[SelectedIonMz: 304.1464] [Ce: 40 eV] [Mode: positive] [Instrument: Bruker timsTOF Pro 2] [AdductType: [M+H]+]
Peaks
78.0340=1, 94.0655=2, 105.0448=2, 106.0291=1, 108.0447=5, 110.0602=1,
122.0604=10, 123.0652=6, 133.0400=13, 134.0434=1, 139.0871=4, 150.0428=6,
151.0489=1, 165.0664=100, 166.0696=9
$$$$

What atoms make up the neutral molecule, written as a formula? C16H18FN3O2. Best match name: 1-[2-(4-fluorophenyl)ethyl]-3-[(6-methoxypyridin-3-yl)methyl]urea. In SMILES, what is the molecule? COc1ccc(CNC(=O)NCCc2ccc(F)cc2)cn1.
